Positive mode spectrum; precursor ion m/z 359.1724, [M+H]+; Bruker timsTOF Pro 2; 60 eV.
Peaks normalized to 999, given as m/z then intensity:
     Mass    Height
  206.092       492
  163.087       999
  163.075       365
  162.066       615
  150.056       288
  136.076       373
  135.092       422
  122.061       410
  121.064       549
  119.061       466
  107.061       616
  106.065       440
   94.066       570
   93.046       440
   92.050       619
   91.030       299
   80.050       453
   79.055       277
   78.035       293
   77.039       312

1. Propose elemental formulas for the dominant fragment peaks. 163.087 C9H11N2O+; 107.061 C6H7N2+; 92.050 C6H6N+
2. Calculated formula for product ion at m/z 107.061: C6H7N2+
3. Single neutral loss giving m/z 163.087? C9H12N2O3
4. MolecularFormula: C18H22N4O4
5. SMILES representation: C1(c2nc(C(=O)Nc3ccc(N4CCOCC4)cn3)co2)CCOCC1
